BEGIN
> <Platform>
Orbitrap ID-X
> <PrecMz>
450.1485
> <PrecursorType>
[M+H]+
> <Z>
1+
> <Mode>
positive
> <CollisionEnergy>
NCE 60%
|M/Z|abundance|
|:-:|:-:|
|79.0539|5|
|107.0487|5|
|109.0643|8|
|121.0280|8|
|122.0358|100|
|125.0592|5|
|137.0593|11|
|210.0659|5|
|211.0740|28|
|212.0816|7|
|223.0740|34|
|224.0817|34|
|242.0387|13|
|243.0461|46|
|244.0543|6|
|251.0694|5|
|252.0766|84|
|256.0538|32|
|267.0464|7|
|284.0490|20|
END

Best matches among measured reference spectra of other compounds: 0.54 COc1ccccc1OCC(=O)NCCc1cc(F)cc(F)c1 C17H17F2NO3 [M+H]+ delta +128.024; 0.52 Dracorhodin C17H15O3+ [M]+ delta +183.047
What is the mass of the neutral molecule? 449.1409
Candidate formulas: C13H28N3O12P (+0.4 ppm), C24H23N3O4S (+0.7 ppm), C18H26Cl2F5N3 (-2.6 ppm); 122 CHNOPSFCl formulas within 5 ppm
Which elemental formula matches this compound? C24H23N3O4S
Propose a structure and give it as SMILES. COc1ccccc1OCC(=O)Nc1ccc2c(c1)Sc1ncccc1C(=O)N2C(C)C
